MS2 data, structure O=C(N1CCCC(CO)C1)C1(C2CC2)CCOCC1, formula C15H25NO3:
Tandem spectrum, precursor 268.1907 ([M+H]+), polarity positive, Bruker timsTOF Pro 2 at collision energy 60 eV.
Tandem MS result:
- above 30% of base peak: 79.054 77.039 81.070 91.055 67.054
- 5-30%: 95.086 83.050 65.039 93.069 105.069 96.082
- below 5%: 80.051 94.064 69.070 82.066 92.062 82.029 164.107
